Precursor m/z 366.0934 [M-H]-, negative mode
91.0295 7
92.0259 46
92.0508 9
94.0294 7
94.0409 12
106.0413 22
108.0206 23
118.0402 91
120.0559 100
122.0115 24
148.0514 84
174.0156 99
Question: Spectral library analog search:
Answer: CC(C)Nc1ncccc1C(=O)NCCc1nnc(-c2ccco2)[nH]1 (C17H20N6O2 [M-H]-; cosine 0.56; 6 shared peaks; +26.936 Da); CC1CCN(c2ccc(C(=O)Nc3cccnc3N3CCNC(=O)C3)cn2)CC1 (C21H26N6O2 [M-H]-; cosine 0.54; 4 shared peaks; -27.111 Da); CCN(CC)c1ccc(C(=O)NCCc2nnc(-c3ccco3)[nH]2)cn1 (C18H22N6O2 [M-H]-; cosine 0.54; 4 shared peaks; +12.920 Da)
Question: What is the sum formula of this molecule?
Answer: C14H12F3N7O2
Question: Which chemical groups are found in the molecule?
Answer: lactam; pyrazole; trifluoromethyl
Question: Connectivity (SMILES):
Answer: Cn1cc(-c2noc(C3CC(=O)N(c4cn[nH]c4)C3)n2)c(C(F)(F)F)n1
Question: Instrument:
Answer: Bruker timsTOF Pro 2
Question: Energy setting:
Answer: 60 eV
Question: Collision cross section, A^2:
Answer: 178.1
